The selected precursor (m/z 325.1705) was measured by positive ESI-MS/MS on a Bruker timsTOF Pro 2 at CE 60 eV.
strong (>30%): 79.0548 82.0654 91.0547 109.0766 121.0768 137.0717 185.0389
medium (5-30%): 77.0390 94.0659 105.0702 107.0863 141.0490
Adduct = [M+H]+
Formula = C15H24N4O2S
Smiles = NCC12CCC(CC1)CN2S(=O)(=O)c1cn2c(n1)CCCC2
Name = 1-(2-{5H,6H,7H,8H-imidazo[1,2-a]pyridine-2-sulfonyl}-2-azabicyclo[2.2.2]octan-1-yl)methanamine
